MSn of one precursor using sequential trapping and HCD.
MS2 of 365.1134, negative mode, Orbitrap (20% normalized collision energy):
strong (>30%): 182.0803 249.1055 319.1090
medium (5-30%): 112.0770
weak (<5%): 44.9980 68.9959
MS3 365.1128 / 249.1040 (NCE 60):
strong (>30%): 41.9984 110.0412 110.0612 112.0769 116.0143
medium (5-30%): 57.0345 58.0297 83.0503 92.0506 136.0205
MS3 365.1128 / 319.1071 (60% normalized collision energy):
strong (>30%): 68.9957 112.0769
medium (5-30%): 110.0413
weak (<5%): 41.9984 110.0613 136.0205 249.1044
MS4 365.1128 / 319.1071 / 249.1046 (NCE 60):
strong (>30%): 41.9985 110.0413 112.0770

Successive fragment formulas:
C15H17F4N2O4-, minus C2H3F3O2 gives C13H14FN2O2-
C15H17F4N2O4-, minus CH2O2 gives C14H15F4N2O2-, minus CHF3 gives C13H14FN2O2-
ADDUCT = [M+HCOO]-
FORMULA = C14H16F4N2O2
SMILES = c1(NC(=O)N2CCC(C(O)C(F)(F)F)CC2)cccc(F)c1
